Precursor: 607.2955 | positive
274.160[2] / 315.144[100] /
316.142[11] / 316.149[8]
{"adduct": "[2M+Na]+", "neutral_mass": "292.1535", "formula": "C14H20N4O3", "instrument": "Bruker timsTOF Pro 2", "collision_energy": "20/40/60 eV combined", "ccs": "241.3"}
